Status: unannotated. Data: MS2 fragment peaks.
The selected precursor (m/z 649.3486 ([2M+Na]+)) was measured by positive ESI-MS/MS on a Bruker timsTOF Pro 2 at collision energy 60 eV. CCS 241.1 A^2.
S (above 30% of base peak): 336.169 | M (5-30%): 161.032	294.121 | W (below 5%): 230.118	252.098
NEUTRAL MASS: 313.1790
PRECURSOR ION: C36H46N6NaO4+
FORMULA: C18H23N3O2
SMILES: CC(C)c1noc(CCCC(=O)N2c3ccccc3CC2C)n1
